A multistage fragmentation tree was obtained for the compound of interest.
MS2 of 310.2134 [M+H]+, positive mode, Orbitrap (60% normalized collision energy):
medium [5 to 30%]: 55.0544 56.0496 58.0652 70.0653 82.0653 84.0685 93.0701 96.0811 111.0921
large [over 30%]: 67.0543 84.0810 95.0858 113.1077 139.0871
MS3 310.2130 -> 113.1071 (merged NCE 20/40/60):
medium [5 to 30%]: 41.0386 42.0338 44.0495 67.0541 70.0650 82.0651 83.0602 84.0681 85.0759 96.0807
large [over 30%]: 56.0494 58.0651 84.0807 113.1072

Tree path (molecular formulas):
C16H28N3O3+ -(C10H15NO3)-> C6H13N2+
{"formula": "C16H27N3O3", "smiles": "COC1(CNC(=O)N2CCN(C3CC3)C(=O)C2)CCCCC1"}
